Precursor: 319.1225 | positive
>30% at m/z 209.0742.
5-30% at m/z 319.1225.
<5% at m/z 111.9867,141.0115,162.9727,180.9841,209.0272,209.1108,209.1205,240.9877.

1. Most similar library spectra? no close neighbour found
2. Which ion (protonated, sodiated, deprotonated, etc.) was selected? [M+H]+
3. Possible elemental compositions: C9H17F3N4O5 (+0.4 ppm), C15H18N4O2S (+0.6 ppm), C15H15F5N2 (-1.0 ppm), C14H20ClFN2O3 (+1.8 ppm), C12H22ClF3N2S (+2.5 ppm); 28 CHNOPSFCl formulas within 5 ppm
4. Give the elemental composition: C15H18N4O2S
5. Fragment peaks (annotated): 209.0742 C10H13N2OS+
6. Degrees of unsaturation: 9
7. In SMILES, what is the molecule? Cc1cnc(OCC2CCCN(C(=O)c3cscn3)C2)nc1
8. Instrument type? Orbitrap ID-X
9. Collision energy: NCE 15%
